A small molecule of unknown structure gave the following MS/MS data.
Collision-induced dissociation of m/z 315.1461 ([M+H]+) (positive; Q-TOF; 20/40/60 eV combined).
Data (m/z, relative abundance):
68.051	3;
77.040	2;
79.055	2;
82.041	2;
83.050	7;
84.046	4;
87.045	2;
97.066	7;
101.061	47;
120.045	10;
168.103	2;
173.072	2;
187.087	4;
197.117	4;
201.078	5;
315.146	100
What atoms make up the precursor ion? C16H19N4O3+
What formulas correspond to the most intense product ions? 120.045 C7H6NO+; 101.061 C5H9O2+; 83.050 C5H7O+
Which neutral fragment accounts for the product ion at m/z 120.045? C9H13N3O2
Q: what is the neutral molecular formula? C16H18N4O3
Unsaturation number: 10
Which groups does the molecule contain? alcohol, nitrile, benzene ring
Please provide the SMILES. N#Cc1cccc(OCc2cn(CC3(O)CCCOC3)nn2)c1
Identify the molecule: 3-({1-[(3-hydroxyoxan-3-yl)methyl]-1H-1,2,3-triazol-4-yl}methoxy)benzonitrile
